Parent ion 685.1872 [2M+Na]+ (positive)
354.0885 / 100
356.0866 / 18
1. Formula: C15H19ClFNO4
2. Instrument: Bruker timsTOF Pro 2
3. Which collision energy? 40 eV
4. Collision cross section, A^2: 244.7
